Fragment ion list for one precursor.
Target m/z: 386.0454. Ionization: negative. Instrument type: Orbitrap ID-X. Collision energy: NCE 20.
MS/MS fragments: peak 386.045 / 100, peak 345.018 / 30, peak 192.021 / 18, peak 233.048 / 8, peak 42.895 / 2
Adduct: [M-H]-
Neutral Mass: 387.0541
Formula: C19H15Cl2N3O2
Smiles: Cc1cc(C(=CNc2ccc(Cl)cc2)C(=O)Nc2ccc(Cl)cc2)on1
Name: CCMI
